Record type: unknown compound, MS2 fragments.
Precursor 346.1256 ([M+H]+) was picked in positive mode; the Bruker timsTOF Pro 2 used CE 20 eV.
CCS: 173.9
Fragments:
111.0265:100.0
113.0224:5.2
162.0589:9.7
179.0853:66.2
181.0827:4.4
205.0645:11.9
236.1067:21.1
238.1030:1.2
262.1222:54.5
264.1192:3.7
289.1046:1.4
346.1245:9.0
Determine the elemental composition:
C14H23N3O3S2
Q: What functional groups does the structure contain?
sulfonamide; urea; piperidine; thiophene
Assigned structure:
CS(=O)(=O)N1CCCC(NC(=O)N(C)C(C)c2cccs2)C1
